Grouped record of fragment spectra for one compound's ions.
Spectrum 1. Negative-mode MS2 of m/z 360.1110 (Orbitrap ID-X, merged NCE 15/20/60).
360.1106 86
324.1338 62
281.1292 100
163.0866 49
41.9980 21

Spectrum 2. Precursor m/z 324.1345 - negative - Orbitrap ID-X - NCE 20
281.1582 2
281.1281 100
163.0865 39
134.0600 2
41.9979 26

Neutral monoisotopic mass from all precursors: 325.1416 from 360.1110 as [M+Cl]-; 325.1418 from 324.1345 as [M-H]-.
Give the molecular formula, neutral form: C18H19N3O3
Write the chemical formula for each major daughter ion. from the [M-H]- precursor, 281.1281 C17H17N2O2-, 163.0865 C9H11N2O-, 41.9979 CNO-
Structure, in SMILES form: CN(C)C(=O)c1cccc(NC(=O)NC2COc3ccccc32)c1
